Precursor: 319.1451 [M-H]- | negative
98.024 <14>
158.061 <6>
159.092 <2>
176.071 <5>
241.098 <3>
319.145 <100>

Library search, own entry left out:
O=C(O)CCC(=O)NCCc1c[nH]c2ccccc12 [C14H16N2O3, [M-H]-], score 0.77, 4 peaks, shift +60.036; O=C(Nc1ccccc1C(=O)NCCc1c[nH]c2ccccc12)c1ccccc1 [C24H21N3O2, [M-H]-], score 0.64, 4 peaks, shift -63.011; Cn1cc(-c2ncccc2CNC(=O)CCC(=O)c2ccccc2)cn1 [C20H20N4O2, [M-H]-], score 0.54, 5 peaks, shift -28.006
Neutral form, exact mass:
320.1525
Anyone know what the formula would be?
C20H20N2O2
Which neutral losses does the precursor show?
C6H6 (benzene) to 241.098
Proposed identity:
N-[2-(1H-indol-3-yl)ethyl]-4-oxo-4-phenylbutanamide
Structure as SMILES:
O=C(CCC(=O)c1ccccc1)NCCc1c[nH]c2ccccc12
Instrument:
Orbitrap ID-X
Collision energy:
NCE 20
